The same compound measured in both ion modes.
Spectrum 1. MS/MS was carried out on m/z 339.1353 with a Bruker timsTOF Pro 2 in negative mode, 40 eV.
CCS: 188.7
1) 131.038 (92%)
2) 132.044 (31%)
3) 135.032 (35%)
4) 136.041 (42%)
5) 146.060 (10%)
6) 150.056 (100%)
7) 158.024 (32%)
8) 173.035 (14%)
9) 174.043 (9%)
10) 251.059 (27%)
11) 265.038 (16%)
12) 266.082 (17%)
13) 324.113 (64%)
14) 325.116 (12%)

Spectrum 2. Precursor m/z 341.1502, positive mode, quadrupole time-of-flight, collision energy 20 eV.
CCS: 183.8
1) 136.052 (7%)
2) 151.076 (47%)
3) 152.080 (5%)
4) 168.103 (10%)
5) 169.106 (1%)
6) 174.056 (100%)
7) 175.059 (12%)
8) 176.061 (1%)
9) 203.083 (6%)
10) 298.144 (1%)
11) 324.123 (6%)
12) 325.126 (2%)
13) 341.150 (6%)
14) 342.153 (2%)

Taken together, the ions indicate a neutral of 340.1426 from 339.1353 as [M-H]-; 340.1429 from 341.1502 as [M+H]+.
Formula	C19H20N2O4
Fragments	from the [M+H]+ precursor, 324.123 C19H18NO4+; 174.056 C10H8NO2+; 168.103 C9H14NO2+; 151.076 C9H11O2+; 136.052 C8H8O2+
Smiles	COc1ccc2[nH]cc(C(=O)NCc3cccc(OC)c3OC)c2c1
